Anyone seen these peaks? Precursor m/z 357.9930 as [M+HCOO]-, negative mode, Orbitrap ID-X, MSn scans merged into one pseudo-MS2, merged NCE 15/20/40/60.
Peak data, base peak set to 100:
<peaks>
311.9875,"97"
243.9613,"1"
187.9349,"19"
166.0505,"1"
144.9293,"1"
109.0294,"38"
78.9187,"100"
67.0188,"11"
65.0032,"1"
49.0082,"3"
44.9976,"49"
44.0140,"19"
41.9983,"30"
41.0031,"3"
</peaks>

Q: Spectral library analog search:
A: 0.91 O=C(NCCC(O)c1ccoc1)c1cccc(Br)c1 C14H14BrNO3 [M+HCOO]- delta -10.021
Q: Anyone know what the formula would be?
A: C12H12BrNO4
Q: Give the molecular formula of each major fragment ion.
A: 311.9875 C12H11BrNO4-; 109.0294 C6H5O2-; 78.9187 Br-
Q: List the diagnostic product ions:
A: 78.9187 = bromide; 41.9983 = cyanate
Q: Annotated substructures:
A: amide, alcohol, furan, aryl bromide
Q: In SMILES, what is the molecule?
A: O=C(NCCC(O)c1ccco1)c1ccc(Br)o1
